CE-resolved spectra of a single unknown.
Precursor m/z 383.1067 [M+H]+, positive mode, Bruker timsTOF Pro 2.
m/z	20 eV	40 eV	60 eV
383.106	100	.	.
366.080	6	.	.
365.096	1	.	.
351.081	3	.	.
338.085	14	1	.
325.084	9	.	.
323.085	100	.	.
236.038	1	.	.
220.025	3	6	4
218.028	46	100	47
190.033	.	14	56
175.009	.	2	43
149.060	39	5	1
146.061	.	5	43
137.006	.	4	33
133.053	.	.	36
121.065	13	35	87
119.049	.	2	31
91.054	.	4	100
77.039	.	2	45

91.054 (C7H7+) becomes the base peak at high energy, while 383.106 (C20H19N2O4S+) holds that role at low energy.
1. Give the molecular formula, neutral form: C20H18N2O4S
2. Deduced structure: COC(=O)C(NC(=O)c1csc(-c2ccccc2OC)n1)c1ccccc1
